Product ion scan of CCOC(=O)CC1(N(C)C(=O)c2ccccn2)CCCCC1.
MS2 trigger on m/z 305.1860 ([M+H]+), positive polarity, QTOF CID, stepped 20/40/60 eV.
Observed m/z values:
strong (>30%): 78.0335 [C5H4N+] 119.0605 [C7H7N2+] 137.0714 [C7H9N2O+]
medium (5-30%): 95.0831 106.0280 [C6H4NO+]
weak (<5%): 79.0535 [C6H7+] 81.0342 [C5H5O+] 81.0698 [C6H9+]
